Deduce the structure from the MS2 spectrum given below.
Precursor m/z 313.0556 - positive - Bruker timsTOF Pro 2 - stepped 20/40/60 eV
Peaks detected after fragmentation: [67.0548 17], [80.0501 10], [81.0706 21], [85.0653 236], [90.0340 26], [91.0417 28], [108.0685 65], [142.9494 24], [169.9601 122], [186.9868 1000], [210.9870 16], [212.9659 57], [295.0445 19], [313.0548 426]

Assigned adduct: [M+H]+. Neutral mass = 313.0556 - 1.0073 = 312.0483 Da.
Elemental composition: C13H17BrN2O2, +3.2 ppm, RDBE 6.
Reading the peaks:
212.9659 C7H6BrN2O+, loss of C6H12O
186.9868 C6H8BrN2+, loss of C7H10O2
169.9601 C6H5BrN+, loss of C7H13NO2
108.0685 C6H8N2+, loss of C7H10BrO2
85.0653 C5H9O+, loss of C8H9BrN2O
Which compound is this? N-(5-bromo-4-methylpyridin-2-yl)-2-(oxan-2-yl)acetamide, C13H17BrN2O2, SMILES Cc1cc(NC(=O)CC2CCCCO2)ncc1Br.
